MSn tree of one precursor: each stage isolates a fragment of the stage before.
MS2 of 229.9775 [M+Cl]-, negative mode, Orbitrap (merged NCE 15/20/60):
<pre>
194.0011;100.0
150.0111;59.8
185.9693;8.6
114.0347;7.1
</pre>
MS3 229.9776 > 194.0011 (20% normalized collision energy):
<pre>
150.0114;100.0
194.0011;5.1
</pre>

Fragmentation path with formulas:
C9H6Cl2NO2- -(ClH)-> C9H5ClNO2-
FORMULA	C9H6ClNO2
CLASS	Organoheterocyclic compounds / Indoles and derivatives
SMILES	O=C(O)c1cc2cc(Cl)ccc2[nH]1
NAME	5-Chloroindole-2-carboxylic acid
